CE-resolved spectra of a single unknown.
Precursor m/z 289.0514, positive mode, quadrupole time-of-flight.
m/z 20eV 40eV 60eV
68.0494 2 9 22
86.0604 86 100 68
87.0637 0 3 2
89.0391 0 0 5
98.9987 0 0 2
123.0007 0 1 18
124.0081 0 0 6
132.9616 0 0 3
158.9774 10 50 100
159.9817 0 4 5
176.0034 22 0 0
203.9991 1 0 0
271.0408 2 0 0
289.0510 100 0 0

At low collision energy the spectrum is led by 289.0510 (C12H15Cl2N2O2+); at high energy, 158.9774 (C7H5Cl2+) takes over.
adduct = [M+H]+
fragments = 176.0034 C7H8Cl2N+; 158.9774 C7H5Cl2+; 123.0007 C7H4Cl+; 86.0604 C4H8NO+; 68.0494 C4H6N+
formula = C12H14Cl2N2O2
smiles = O=C(NCc1c(Cl)cccc1Cl)C1CC(O)CN1
